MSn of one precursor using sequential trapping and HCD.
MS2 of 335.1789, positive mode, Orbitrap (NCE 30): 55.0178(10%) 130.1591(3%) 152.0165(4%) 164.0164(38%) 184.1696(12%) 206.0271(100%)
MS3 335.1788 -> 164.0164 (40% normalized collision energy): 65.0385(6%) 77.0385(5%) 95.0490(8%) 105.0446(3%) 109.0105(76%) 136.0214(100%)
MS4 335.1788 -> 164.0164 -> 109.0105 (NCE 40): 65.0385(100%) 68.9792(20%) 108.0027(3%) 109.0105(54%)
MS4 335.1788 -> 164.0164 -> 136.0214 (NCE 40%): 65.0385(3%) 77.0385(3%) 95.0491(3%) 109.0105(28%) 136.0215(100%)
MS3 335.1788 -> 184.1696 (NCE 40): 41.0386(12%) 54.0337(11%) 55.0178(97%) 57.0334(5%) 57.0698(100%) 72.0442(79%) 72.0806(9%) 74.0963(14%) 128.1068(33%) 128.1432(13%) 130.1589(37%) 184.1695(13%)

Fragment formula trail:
C18H27N2O2S+ -(C10H21NO)-> C8H6NOS+ -(C2HNO)-> C6H5S+
C18H27N2O2S+ -(C10H21NO)-> C8H6NOS+ -(CO)-> C7H6NS+
C18H27N2O2S+ -(C7H5NOS)-> C11H22NO+
ADDUCT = [M+H]+
FORMULA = C18H26N2O2S
SMILES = CCCCN(CCCC)C(=O)CCn1c(=O)sc2ccccc21
